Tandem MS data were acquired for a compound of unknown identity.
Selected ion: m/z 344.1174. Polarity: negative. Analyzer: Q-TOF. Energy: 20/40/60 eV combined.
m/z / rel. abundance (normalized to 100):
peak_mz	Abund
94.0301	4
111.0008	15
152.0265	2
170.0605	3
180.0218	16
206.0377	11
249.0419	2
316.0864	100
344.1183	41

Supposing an [M-H]- ion, M works out to 344.1174 + 1.0073 = 345.1247 Da.
Within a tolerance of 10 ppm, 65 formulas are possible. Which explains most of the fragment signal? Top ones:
C18H20ClN3O2 +0.8 ppm, 100%
C17H20N3O3P +1.3 ppm, 100%
C14H21FN3O4P -2.0 ppm, 100%
C10H17FN9O2P +5.8 ppm, 100%
Fragment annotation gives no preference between C18H20ClN3O2 and C17H20N3O3P; C18H20ClN3O2 is the formula (+0.8 ppm, RDBE 10).
Assign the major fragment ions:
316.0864 C16H15ClN3O2-, loss of ethylene (C2H4)
206.0377 C11H9ClNO-, loss of C7H10N2O
180.0218 C9H7ClNO-, loss of C9H12N2O
111.0008 C6H4Cl-, loss of C12H15N3O2
94.0301 C5H4NO-, loss of C13H15ClN2O
Substructures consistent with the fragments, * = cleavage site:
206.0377 *C(=O)NC1(c2ccc(Cl)cc2)CCC1
111.0008 *c1ccc(Cl)cc1
94.0301 *C(=O)NC1(*)CCC1
Output: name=N-[1-(4-chlorophenyl)cyclobutyl]-3-(3-cyclopropyl-1,2,4-oxadiazol-5-yl)propanamide; formula=C18H20ClN3O2; smiles=O=C(CCc1nc(C2CC2)no1)NC1(c2ccc(Cl)cc2)CCC1
